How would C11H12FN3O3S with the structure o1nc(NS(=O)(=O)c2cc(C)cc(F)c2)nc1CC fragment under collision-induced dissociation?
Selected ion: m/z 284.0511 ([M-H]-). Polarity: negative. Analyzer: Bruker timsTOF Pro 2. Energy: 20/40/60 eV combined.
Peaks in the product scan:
173.008 999 C7H6FO2S-
109.046 450 C7H6F-
213.014 237
284.051 194 C11H11FN3O3S-
89.040 105 C7H5-
125.041 34
CCS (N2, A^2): 162.5
